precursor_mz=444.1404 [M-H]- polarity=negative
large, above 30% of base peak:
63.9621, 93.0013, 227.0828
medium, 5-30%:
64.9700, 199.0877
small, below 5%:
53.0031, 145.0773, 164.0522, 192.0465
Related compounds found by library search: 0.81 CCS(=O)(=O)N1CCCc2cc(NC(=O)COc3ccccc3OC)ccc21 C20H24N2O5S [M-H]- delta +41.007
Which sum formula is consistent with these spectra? C22H24FN3O4S
State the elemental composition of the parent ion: C22H23FN3O4S-
Contained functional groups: amide, lactam, aniline nitrogen, sulfonamide, benzene ring, aryl fluoride
Proposed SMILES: CCS(=O)(=O)N1CCCc2cc(NC(=O)C3CC(=O)N(c4ccc(F)cc4)C3)ccc21
Which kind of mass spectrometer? Orbitrap ID-X
Collision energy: NCE 60
